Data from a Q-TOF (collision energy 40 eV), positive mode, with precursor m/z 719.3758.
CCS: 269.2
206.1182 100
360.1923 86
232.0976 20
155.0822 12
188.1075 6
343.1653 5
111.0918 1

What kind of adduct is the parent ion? [2M+H]+. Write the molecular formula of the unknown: C19H25N3O4. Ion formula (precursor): C38H51N6O8+. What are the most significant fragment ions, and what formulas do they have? 360.1923 C19H26N3O4+; 232.0976 C13H14NO3+; 206.1182 C12H16NO2+. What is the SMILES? c1(C(=O)O)ccccc1C1CCN(C(=O)NC2CCC(C(N)=O)C2)CC1.
